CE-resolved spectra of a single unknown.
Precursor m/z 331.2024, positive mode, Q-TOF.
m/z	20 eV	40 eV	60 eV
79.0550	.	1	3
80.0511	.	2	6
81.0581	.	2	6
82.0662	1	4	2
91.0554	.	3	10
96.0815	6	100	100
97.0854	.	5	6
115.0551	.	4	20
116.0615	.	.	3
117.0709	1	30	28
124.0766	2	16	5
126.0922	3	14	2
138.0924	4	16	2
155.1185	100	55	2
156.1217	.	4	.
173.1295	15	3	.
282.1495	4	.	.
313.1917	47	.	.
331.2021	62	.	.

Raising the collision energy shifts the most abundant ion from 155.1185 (C8H15N2O+) to 96.0815 (C6H10N+).
1. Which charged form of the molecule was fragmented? [M+H]+
2. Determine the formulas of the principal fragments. 313.1917 C19H25N2O2+; 173.1295 C8H17N2O2+; 155.1185 C8H15N2O+; 138.0924 C8H12NO+; 126.0922 C7H12NO+; 124.0766 C7H10NO+; 117.0709 C9H9+; 115.0551 C9H7+
3. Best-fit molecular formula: C19H26N2O3
4. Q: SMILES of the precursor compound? CNC(=O)CC1(O)CCCN(C(=O)CCC=Cc2ccccc2)C1
